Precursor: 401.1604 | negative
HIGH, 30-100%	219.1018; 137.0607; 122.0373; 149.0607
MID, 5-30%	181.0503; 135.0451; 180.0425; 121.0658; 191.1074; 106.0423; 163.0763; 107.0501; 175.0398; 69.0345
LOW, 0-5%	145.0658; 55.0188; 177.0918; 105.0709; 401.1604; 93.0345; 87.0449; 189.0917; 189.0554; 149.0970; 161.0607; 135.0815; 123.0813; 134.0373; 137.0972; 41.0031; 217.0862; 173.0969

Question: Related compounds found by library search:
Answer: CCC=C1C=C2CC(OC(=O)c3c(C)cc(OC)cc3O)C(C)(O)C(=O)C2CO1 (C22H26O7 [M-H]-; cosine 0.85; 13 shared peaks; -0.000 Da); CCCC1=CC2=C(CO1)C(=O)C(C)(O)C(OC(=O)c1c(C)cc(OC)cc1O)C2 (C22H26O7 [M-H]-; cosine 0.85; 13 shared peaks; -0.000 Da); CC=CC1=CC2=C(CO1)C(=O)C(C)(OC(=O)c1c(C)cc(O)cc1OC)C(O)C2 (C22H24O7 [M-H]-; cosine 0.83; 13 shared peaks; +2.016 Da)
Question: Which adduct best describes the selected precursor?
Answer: [M-H]-
Question: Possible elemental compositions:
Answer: C22H26O7 (-0.4 ppm), C14H30N2O9S (+1.2 ppm), C19H26F3N2O2P (-1.8 ppm); 61 CHNOPSFCl formulas within 5 ppm
Question: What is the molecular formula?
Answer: C22H26O7
Question: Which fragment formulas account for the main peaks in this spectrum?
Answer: 219.1018 C13H15O3-, 137.0607 C8H9O2-, 122.0373 C7H6O2-
Question: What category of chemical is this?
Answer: Azaphilones
Question: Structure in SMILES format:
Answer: c1(C(=O)OC2(C)C(=O)C3=C(C=C(CCC)OC3)CC2O)c(C)cc(OC)cc1O
Question: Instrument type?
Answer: Orbitrap ID-X, MSn scans merged into one pseudo-MS2
Question: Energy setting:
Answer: NCE 15/20/40/60 merged
